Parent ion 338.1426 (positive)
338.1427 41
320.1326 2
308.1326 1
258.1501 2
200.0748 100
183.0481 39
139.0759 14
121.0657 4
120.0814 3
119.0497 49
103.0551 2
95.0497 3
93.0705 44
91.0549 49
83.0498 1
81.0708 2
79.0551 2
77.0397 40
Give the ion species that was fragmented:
[M+H]+
Possible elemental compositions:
C17H23NO4S (+1.6 ppm), C21H15N5 (+7.6 ppm), C14H19N5O5 (-9.8 ppm); 51 CHNOPSFCl formulas within 10 ppm
Proposed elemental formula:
C17H23NO4S
Precursor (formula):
C17H24NO4S+
Connectivity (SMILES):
CS(=O)(=O)Cc1ccccc1CNC(=O)C1CC12CCOCC2
MS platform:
Bruker timsTOF Pro 2
Energy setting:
20/40/60 eV combined
CCS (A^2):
173.7
